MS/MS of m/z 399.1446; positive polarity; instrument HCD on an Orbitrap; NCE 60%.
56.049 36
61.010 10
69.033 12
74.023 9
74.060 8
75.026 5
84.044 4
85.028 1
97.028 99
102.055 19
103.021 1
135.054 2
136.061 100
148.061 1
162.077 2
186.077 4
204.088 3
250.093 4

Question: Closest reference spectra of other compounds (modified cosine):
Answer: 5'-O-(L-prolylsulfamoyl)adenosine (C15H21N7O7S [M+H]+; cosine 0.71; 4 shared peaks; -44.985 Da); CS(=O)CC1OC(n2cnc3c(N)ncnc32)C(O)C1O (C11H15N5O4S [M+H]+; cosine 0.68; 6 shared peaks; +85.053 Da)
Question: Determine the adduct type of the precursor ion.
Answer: [M]+
Question: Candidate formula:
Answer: C15H23N6O5S+
Question: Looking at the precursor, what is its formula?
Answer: C15H23N6O5S+
Question: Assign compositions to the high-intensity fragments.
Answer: 136.061 C5H6N5+, 97.028 C5H5O2+, 56.049 C3H6N+
Question: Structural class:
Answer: 5-deoxyribonucleosides / 5-deoxy-5-thionucleosides
Question: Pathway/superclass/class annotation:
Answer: Carbohydrates; Nucleosides
Question: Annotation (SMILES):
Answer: C[S+](CCC(N)C(=O)O)CC1OC(n2cnc3c(N)ncnc32)C(O)C1O
Question: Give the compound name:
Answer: S-adenosyl-L-methionine
Question: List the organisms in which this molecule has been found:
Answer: Homo sapiens, Arabidopsis thaliana
